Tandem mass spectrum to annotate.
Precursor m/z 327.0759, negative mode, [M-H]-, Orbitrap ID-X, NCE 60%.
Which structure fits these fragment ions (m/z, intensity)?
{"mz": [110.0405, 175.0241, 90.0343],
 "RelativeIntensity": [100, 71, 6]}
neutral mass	328.0835
precursor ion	C15H11F4N2O2-
fragments	110.0405 C6H5FN-, 90.0343 C6H4N-
formula	C15H12F4N2O2
rdbe	9
groups	methoxy, urea, benzene ring, trifluoromethyl, aryl fluoride
smiles	N(C(=O)Nc1cc(C(F)(F)F)ccc1OC)c1ccccc1F
